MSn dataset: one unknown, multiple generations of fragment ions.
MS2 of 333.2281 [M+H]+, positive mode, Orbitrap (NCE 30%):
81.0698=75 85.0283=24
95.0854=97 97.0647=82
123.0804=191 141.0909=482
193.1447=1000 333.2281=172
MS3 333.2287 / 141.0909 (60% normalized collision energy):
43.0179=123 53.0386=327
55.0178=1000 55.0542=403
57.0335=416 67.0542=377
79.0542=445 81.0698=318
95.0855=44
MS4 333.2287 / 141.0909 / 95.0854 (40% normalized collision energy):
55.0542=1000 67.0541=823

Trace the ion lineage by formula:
C18H29N4O2+, minus C10H16N4 gives C8H13O2+, minus CH2O2 gives C7H11+
Q: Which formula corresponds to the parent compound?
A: C18H28N4O2
Q: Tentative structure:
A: O=C(CCC1CCCCO1)N1CCN(c2cc(C3CC3)[nH]n2)CC1
